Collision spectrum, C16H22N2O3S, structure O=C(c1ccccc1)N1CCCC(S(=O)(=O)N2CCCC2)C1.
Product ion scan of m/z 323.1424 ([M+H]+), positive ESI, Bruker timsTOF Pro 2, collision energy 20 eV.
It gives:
mass = np.array([105.0338, 188.1076, 252.0694, 254.0667, 323.1429])
intensity = np.array([49, 100, 72, 6, 38])
